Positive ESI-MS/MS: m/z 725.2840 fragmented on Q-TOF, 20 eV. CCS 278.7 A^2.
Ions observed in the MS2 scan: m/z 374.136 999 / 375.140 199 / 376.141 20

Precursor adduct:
[2M+Na]+
Determine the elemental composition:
C21H21NO4
Calculate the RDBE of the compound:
12
